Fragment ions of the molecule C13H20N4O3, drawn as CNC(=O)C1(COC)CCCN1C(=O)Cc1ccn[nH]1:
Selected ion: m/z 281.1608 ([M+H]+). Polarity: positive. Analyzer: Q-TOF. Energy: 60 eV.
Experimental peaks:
80.050:71[C5H6N+] 81.046:735[C4H5N2+] 82.066:805[C5H8N+] 84.082:48[C5H10N+] 85.066:95[C5H9O+] 86.061:87[C4H8NO+] 110.061:38[C6H8NO+] 114.092:999[C6H12NO+]
